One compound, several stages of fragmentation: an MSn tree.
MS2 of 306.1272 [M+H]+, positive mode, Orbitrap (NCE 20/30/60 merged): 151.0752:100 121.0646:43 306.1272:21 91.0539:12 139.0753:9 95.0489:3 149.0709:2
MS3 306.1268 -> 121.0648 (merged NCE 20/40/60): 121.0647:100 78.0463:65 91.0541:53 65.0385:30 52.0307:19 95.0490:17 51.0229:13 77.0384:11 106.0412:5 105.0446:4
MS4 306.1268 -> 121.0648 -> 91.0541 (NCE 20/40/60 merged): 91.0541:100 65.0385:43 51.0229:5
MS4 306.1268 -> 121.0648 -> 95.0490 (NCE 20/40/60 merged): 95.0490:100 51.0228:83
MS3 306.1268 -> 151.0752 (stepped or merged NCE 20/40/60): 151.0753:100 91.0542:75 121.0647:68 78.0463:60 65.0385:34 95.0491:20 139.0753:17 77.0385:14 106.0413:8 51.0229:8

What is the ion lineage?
C15H20N3O2S+ -(C7H11N3OS)-> C8H9O+ -(CH2O)-> C7H7+
C15H20N3O2S+ -(C7H11N3OS)-> C8H9O+ -(C2H2)-> C6H7O+
C15H20N3O2S+ -(C6H9N3S)-> C9H11O2+
Molecular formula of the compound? C15H19N3O2S
Compound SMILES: COc1ccc(CNc2nc(SC)ncc2C)c(OC)c1
